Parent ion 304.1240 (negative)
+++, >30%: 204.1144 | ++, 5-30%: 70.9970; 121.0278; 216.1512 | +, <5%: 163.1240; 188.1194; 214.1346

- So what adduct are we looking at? [M-H]-
- Candidate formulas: C14H19N5OS (+0.8 ppm), C10H22ClF2N3O3 (-1.6 ppm), C9H14F3N9 (-3.8 ppm), C14H24FNOS2 (+9.6 ppm); 27 CHNOPSFCl formulas within 10 ppm
- Provide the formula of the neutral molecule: C14H19N5OS
- Peak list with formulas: 204.1144 C11H14N3O-; 188.1194 C11H14N3-; 121.0278 C5H3N3O-
- Identify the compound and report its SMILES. Cc1nnsc1C(=O)Nc1cc(CC2CCCCC2)n[nH]1
- Instrument: Bruker timsTOF Pro 2
- Collision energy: 40 eV
- CCS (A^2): 179.4
